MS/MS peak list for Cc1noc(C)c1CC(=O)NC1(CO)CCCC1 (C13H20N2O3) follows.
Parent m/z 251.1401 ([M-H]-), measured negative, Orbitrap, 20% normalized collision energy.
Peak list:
+++ (>30%): 192.1014 [C11H14NO2-] 210.1119 [C11H16NO3-] 251.1383 [C13H19N2O3-] 112.0394 [C5H6NO2-] | ++ (5-30%): 150.0910 97.0286 [C5H5O2-] 41.9979 [CNO-] 180.1014 134.0599 166.0860 174.0908 110.0602 [C6H8NO-] 96.0444 [C5H6NO-] | + (<5%): 58.0290 [C2H4NO-] 136.0759 [C8H10NO-]
